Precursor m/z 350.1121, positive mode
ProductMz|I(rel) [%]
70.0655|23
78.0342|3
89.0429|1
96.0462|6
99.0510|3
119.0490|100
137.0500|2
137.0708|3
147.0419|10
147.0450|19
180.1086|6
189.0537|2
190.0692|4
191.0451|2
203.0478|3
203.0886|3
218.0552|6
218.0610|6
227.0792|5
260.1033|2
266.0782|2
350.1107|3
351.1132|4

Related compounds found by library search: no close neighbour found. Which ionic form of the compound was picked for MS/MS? [M+Na]+. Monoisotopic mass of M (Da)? 327.1219. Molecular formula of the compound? C17H17N3O4. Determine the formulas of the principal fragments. 218.0552 C10H8N3O3+; 147.0450 C9H7O2+; 147.0419 C7H8NaO2+; 137.0708 C7H9N2O+; 119.0490 C8H7O+; 96.0462 C5H6NO+; 78.0342 C5H4N+; 70.0655 C4H8N+. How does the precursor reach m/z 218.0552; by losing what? C7H9NaO. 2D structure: Cc1nc(C2CCCN2C(=O)C2Cc3ccccc3C(=O)O2)no1. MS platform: Bruker timsTOF Pro 2. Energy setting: 40 eV. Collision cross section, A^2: 179.2.
